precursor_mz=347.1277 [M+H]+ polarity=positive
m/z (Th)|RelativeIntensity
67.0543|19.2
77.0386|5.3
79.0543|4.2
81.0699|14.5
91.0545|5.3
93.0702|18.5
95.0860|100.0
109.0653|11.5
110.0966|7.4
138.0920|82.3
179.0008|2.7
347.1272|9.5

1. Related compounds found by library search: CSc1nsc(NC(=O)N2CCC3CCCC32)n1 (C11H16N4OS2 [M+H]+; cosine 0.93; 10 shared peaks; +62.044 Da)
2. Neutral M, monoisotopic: 346.1197
3. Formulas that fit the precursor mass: C17H19ClN4O2 (+2.2 ppm), C10H16ClFN10O (+6.7 ppm), C20H17F3O2 (+6.8 ppm); 87 CHNOPSFCl formulas within 10 ppm
4. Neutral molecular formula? C17H19ClN4O2
5. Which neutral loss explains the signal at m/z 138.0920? C9H8ClN3O
6. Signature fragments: 77.0386 = phenyl
7. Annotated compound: N-{[3-(3-chlorophenyl)-1,2,4-oxadiazol-5-yl]methyl}-6-azaspiro[3.4]octane-6-carboxamide
8. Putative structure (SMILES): O=C(NCc1nc(-c2cccc(Cl)c2)no1)N1CCC2(CCC2)C1
9. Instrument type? Bruker timsTOF Pro 2
10. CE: 20/40/60 eV combined
11. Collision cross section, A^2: 187.9
